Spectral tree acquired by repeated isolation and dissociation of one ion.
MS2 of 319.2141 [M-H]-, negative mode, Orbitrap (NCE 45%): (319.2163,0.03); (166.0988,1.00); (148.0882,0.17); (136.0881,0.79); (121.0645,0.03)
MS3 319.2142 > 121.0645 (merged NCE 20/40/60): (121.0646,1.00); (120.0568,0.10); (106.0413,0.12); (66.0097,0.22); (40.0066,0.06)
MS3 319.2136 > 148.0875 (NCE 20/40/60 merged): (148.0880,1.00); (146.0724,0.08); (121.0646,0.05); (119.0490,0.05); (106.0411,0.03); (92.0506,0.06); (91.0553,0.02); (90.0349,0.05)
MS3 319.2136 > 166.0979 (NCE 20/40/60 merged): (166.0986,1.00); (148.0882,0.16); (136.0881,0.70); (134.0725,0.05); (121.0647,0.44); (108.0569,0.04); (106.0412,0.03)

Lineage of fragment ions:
C17H27N4O2- -(C11H20NO2)-> C6H7N3-
C17H27N4O2- -(C9H17NO2)-> C8H10N3-
C17H27N4O2- -(C9H15NO)-> C8H12N3O-
formula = C17H28N4O2
smiles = O=C(Cc1nc(C2CCOCC2)n[nH]1)NCCCC1CCCC1
